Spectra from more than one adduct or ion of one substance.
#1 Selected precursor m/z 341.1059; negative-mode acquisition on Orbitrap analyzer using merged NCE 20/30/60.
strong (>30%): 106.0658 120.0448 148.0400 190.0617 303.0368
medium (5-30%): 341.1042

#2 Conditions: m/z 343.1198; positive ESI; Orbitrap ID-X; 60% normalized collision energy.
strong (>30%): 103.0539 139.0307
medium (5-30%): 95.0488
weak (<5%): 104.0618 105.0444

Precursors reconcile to 342.1132 from 341.1059 as [M-H]-, 342.1125 from 343.1198 as [M+H]+.
Anyone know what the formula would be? C19H19ClN2O2. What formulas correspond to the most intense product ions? from the [M+H]+ precursor, 139.0307 C8H8Cl+; 104.0618 C8H8+; 103.0539 C8H7+. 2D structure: c1cc(N2C(=O)CC(NCCc3ccc(Cl)cc3)C2=O)ccc1C.
